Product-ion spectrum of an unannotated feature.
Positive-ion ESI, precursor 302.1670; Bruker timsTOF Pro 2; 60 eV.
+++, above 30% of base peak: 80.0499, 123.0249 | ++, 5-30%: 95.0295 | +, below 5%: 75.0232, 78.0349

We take [M+H]+, so the intact neutral weighs 302.1670 - 1.0073 = 301.1597 Da.
20 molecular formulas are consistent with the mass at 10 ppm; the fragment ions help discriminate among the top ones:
C14H21F2N3O2 -1.5 ppm, 100%
C17H20FN3O +2.3 ppm, 100%
C15H25FNO2P -3.2 ppm, 100%
C14H24FN3OS -8.9 ppm, 100%
Explained-intensity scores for C17H20FN3O and C14H21F2N3O2 are indistinguishable; the molecular formula is C17H20FN3O (+2.3 ppm, RDBE 9).
The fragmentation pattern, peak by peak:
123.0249 C7H4FO+, loss of C10H17N3
95.0295 C6H4F+, loss of C11H17N3O
80.0499 C5H6N+, loss of C12H15FN2O
75.0232 C6H3+, loss of C11H18FN3O
Confirmed: O=C(c1ccccc1F)N1CCCN(Cc2cc[nH]c2)CC1 (C17H20FN3O).
